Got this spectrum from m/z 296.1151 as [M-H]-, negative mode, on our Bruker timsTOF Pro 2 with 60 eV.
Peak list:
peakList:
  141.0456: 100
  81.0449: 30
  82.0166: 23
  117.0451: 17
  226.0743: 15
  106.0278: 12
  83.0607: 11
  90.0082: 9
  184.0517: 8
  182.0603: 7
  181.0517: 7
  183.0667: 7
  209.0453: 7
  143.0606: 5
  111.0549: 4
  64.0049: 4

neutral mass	297.1226
precursor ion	C15H14N5O2-
fragments	226.0743 C11H8N5O-; 209.0453 C11H5N4O-; 183.0667 C10H7N4-; 181.0517 C10H5N4-
formula	C15H15N5O2
rdbe	11
groups	alcohol; aniline nitrogen; benzene ring; pyrazole; pyrimidine
smiles	O=c1[nH]c(NC2(CO)CC2)nc2c1cnn2-c1ccccc1
